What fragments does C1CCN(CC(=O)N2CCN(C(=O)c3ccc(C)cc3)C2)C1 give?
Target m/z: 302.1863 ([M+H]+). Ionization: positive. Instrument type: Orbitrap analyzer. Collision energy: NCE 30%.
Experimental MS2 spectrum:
84.0807	999	C5H10N+
110.0600	34	C6H8NO+
119.0491	483	C8H7O+
166.1339	52	C9H16N3+
302.1862	28	C17H24N3O2+
